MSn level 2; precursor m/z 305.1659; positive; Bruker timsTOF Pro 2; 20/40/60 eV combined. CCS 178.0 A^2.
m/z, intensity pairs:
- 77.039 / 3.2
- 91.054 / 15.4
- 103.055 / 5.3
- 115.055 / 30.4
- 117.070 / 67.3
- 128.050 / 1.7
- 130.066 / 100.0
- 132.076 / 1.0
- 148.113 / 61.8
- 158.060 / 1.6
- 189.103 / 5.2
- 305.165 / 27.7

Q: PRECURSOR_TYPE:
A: [M+H]+
Q: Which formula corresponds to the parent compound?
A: C20H20N2O
Q: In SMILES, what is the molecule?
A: CN(C(=O)Cc1c[nH]c2ccccc12)C1Cc2ccccc2C1
